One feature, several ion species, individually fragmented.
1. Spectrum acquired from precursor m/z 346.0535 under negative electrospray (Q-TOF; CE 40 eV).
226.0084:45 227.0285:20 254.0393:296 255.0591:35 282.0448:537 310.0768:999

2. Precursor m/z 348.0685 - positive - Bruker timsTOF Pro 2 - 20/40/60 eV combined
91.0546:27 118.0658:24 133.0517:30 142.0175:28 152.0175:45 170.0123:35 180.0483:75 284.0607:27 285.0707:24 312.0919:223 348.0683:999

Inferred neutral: 347.0608 from 346.0535 as [M-H]-, 347.0612 from 348.0685 as [M+H]+
Best-fit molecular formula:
C15H14ClN5OS
Note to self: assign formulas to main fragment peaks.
from the [M+H]+ precursor, 312.0919 C15H14N5OS+
Tentative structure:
Cn1ncc(C=C(Cl)c2nc3sc4c(c3c(=O)[nH]2)CCCC4)n1
